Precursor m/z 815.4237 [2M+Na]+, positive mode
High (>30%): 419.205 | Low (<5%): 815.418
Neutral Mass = 396.2161
Formula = C22H28N4O3
Instrument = Bruker timsTOF Pro 2
Collision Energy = 20/40/60 eV combined
Ccs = 285.9
